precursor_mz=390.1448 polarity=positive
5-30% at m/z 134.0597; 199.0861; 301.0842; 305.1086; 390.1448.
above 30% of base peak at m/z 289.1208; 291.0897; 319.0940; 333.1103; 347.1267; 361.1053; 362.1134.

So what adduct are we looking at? [M+H]+
Anyone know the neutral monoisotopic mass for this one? 389.1376
Which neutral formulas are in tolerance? C22H19N3O4 (-0.1 ppm), C20H21F2N3OS (+0.5 ppm), C10H19F4N9OS (+1.5 ppm), C12H25FN3O8P (+3.1 ppm), C13H28ClN3O6S (-3.1 ppm); 60 CHNOPSFCl formulas within 5 ppm
Provide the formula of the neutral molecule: C22H19N3O4
Connectivity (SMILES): c1cc(-c2[nH]nc3nc(-c4cccc(OC)c4)cc(C(=O)O)c23)ccc1OCC
Which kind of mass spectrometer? Orbitrap ID-X
Energy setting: NCE 60%
